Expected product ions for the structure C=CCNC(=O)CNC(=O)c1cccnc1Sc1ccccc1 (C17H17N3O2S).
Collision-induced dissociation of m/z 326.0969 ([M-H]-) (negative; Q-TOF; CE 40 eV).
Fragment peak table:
83.026:14 [C3H3N2O-],92.051:46,106.068:2,109.013:58 [C6H5S-],110.008:100 [C5H4NS-],111.057:9 [C5H7N2O-],116.053:3,133.012:14,138.002:9 [C6H4NOS-],139.052:20 [C6H7N2O2-],150.002:18 [C7H4NOS-],150.056:22,159.028:27,184.022:43 [C11H6NS-],186.038:55 [C11H8NS-],189.102:6,193.043:39,193.051:6
